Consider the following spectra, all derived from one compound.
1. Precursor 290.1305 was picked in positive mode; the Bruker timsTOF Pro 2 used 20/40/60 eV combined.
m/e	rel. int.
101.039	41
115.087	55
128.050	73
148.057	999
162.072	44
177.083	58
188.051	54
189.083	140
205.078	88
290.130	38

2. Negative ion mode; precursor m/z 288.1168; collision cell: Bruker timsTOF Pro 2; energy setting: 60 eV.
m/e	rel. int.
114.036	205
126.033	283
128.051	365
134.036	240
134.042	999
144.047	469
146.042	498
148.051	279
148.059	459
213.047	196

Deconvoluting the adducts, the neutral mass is 289.1232 from 290.1305 as [M+H]+; 289.1241 from 288.1168 as [M-H]-.
FORMULA: C15H16FN3O2
FRAGMENTS: from the [M+H]+ precursor, 205.078 C11H10FN2O+; 189.083 C11H10FN2+; 177.083 C10H10FN2+; 148.057 C9H7FN+; 115.087 C5H11N2O+
SMILES: c12ccc(F)cc1[nH]cc2CC(=O)N1CC(=O)N(CC)C1
